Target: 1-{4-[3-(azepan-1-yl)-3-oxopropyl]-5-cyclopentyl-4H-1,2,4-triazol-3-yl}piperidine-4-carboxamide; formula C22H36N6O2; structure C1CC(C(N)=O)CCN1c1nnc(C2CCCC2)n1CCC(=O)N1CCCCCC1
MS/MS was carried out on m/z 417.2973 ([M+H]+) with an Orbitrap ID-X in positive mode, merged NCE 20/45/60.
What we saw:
55.0540 15 C4H7+
83.0853 9 C6H11+
98.0962 10 C6H12N+
126.0912 19 C7H12NO+
154.1225 100 C9H16NO+
417.2970 36 C22H37N6O2+
